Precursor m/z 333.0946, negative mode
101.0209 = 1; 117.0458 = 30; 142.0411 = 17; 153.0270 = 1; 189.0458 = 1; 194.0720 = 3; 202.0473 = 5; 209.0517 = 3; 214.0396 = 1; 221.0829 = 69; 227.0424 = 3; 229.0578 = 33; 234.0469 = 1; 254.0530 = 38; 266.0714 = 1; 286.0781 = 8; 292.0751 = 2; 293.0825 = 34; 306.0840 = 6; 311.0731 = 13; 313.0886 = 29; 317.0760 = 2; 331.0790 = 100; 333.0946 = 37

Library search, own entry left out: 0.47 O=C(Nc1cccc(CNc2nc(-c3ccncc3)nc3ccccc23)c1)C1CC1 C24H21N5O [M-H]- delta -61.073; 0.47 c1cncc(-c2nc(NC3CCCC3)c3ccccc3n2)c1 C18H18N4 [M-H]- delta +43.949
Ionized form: [M-H]-
Neutral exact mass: 334.1030
Candidate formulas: C15H21Cl2FN2O (+1.1 ppm), C14H15FN6OS (+2.0 ppm), C15H17F3O5 (-2.8 ppm), C19H12F2N4 (-3.4 ppm); 42 CHNOPSFCl formulas within 5 ppm
Based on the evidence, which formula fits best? C19H12F2N4
How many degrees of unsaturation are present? 15
Structure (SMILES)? Fc1ccc(Nc2nc(-c3ccncc3)nc3ccccc23)cc1F
Which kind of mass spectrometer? Orbitrap ID-X
Which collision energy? NCE 60
